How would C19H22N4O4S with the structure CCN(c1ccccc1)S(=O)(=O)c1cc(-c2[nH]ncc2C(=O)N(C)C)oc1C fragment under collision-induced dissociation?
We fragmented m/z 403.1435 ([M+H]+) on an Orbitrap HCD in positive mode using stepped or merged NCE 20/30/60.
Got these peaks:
46.0648 3 C2H8N+
106.0647 86 C7H8N+
118.0522 6 C7H6N2+
120.0802 13 C8H10N+
121.0880 100 C8H11N+
136.0751 5
137.0829 5
145.0392 8
146.0471 6 C8H6N2O+
174.0421 6 C9H6N2O2+
358.0852 24 C17H16N3O4S+
403.1430 7 C19H23N4O4S+
